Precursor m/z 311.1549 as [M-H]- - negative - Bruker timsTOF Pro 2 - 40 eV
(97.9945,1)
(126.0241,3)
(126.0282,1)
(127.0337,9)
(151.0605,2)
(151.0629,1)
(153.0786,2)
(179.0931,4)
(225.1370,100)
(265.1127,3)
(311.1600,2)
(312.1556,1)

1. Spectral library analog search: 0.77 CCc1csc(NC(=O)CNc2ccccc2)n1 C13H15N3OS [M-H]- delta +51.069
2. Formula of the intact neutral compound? C14H24N4O2S
3. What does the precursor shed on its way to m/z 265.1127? C2H6O
4. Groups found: alcohol, tertiary amine, urea, piperazine, thiazole
5. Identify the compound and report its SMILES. CCc1cnc(NC(=O)N2CCN(C(CC)CO)CC2)s1
6. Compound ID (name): N-(5-ethyl-1,3-thiazol-2-yl)-4-(1-hydroxybutan-2-yl)piperazine-1-carboxamide
